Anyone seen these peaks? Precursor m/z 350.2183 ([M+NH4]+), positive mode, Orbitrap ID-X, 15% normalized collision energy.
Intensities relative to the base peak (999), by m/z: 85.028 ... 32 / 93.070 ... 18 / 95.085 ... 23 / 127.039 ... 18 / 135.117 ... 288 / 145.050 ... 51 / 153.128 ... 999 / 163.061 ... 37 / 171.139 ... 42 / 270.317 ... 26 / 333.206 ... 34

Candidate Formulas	C9H26ClFN8O2 (-2.0 ppm), C16H28O7 (+2.9 ppm), C10H21FN10O2 (+3.5 ppm); 15 CHNOPSFCl formulas within 5 ppm
Formula	C16H28O7
Class	Prenol lipids / Terpene glycosides
Smiles	CC(C)C1=CCC(C)(O)C(OC2OC(CO)C(O)C(O)C2O)C1
